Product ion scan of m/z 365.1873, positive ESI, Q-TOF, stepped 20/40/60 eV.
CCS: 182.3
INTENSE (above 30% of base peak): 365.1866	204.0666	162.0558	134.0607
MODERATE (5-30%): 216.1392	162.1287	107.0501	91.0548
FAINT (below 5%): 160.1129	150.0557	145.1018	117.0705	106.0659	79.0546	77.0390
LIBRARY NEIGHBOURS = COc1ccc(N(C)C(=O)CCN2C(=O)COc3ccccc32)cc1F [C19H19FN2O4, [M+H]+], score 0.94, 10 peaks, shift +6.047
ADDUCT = [M+H]+
NEUTRAL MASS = 364.1787
CANDIDATE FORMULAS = C22H24N2O3 (+3.7 ppm), C20H26F2N2S (+4.2 ppm), C22H27ClF2 (+8.5 ppm); 57 CHNOPSFCl formulas within 10 ppm
FORMULA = C22H24N2O3
DIAGNOSTIC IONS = 91.0548 = benzyl/tropylium, 77.0390 = phenyl
SMILES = O=C1COc2ccccc2N1CCC(=O)N1CCCC1Cc1ccccc1
